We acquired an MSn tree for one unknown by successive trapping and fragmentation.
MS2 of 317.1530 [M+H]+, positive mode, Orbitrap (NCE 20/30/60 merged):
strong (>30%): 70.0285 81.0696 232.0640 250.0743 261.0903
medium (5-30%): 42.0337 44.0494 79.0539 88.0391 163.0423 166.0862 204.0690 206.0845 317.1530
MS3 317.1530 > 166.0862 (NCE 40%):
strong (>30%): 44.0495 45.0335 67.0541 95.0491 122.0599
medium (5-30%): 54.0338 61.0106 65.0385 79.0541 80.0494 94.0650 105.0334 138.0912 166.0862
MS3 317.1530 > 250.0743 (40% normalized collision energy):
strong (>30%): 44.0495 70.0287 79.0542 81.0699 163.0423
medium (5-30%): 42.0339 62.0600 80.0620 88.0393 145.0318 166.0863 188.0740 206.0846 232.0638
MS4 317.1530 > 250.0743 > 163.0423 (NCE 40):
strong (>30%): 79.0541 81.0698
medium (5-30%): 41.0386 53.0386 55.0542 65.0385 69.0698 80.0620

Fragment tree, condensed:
C14H25N2O4S+ -(C5H13NO2S)-> C9H12NO2+
Formula	C14H24N2O4S
Smiles	CC(C)=CCNC(=O)N1CCOC2(CCS(=O)(=O)CC2)C1
Name	N-(3-methylbut-2-en-1-yl)-9,9-dioxo-1-oxa-9lambda6-thia-4-azaspiro[5.5]undecane-4-carboxamide
